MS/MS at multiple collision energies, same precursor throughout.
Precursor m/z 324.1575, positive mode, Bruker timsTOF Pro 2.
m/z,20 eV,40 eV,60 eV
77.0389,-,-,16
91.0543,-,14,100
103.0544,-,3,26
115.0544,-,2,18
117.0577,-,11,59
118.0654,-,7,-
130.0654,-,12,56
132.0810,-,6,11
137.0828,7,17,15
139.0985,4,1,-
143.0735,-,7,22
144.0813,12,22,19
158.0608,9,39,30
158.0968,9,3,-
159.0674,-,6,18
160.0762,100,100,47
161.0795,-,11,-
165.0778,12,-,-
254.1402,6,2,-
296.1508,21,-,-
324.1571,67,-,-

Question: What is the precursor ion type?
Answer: [M+H]+
Question: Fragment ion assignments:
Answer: 165.0778 C7H9N4O+, 159.0674 C8H7N4+, 137.0828 C6H9N4+, 91.0543 C7H7+, 77.0389 C6H5+
Question: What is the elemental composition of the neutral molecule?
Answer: C16H17N7O
Question: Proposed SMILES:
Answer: Cc1cccc(-n2cc(C(=O)N3CCn4nc(C)nc4C3)nn2)c1
